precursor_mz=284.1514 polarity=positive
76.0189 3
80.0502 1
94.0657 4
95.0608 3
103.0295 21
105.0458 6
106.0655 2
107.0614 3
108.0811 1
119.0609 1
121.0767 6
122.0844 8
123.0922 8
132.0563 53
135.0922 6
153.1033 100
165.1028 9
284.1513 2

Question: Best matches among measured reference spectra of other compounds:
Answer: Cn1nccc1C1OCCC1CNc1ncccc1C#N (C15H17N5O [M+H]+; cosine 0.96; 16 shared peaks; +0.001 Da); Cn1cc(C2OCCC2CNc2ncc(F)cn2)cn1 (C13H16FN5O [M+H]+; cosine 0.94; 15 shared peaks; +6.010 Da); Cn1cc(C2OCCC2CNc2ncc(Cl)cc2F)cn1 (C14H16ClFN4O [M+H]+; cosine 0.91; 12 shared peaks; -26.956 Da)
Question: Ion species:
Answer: [M+H]+
Question: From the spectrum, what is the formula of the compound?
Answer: C15H17N5O
Question: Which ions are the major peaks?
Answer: 153.1033 C8H13N2O+, 132.0563 C7H6N3+, 103.0295 C6H3N2+
Question: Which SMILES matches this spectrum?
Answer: C(#N)c1ccc(NCC2CCOC2c2ccnn2C)nc1
Question: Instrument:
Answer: Bruker timsTOF Pro 2
Question: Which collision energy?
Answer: 20/40/60 eV combined
Question: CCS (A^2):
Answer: 167.8
